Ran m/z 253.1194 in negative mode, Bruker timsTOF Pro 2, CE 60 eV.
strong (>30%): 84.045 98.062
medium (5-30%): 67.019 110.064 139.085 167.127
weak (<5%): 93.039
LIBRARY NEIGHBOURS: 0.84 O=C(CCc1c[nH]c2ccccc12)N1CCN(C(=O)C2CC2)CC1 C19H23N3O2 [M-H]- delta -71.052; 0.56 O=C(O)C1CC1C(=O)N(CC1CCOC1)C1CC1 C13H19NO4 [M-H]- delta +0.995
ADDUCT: [M-H]-
CANDIDATE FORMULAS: C12H18N2O4 (+0.1 ppm), C12H24ClFS (-1.8 ppm), C7H19ClN6O2 (+3.4 ppm), C11H21F2O2P (+7.7 ppm), C10H15FN6O (-9.7 ppm); 15 CHNOPSFCl formulas within 10 ppm
FORMULA: C12H18N2O4
FRAGMENTS: 98.062 C5H8NO-; 84.045 C4H6NO-; 67.019 C4H3O-
SMILES: CC(=O)NC1CCCN(C(=O)C2CC2C(=O)O)C1
